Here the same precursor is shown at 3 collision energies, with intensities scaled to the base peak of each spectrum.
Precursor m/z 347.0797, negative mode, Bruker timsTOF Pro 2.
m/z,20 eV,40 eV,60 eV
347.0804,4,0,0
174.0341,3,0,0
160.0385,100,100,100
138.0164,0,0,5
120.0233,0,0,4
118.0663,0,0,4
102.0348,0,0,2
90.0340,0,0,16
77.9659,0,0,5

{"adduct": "[M-H]-", "fragments": "160.0385 C7H5F3N-, 90.0340 C6H4N-", "formula": "C13H15F3N4O2S", "name": "1-ethyl-N-{2-[5-(trifluoromethyl)pyridin-2-yl]ethyl}-1H-pyrazole-4-sulfonamide", "smiles": "CCn1cc(S(=O)(=O)NCCc2ccc(C(F)(F)F)cn2)cn1"}
